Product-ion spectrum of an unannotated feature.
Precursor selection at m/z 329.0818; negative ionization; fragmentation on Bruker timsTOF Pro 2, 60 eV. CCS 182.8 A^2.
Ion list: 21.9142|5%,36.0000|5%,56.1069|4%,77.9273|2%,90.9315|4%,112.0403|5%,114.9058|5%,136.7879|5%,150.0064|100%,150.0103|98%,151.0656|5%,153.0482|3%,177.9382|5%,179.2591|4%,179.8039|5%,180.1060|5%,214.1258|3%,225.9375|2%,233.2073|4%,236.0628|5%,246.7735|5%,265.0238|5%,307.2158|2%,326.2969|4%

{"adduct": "[M-H]-", "formula": "C16H15ClN4O2", "groups": "amide; alcohol; benzene ring; indole; pyrazole; aryl chloride", "smiles": "O=C(NC1CC(O)C1n1cccn1)c1[nH]c2ccccc2c1Cl"}
